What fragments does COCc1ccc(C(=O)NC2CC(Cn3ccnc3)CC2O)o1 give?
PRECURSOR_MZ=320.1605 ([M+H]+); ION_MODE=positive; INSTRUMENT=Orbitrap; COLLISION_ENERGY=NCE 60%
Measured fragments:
strong (>30%): 111.044 [C6H7O2+] 139.039 [C7H7O3+] 69.044 [C3H5N2+] 124.039 [C6H6NO2+]
medium (5-30%): 79.054 [C6H7+] 53.038 [C4H5+] 55.054 [C4H7+] 96.044 [C5H6NO+]
